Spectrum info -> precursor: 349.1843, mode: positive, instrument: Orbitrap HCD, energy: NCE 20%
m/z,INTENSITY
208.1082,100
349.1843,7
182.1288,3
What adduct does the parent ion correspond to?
[M+H]+
Candidate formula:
C15H23F3N4O2
Which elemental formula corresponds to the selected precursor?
C15H24F3N4O2+
Structure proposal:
Cc1noc(CC2CCCN(C(=O)NC(C(C)C)C(F)(F)F)C2)n1
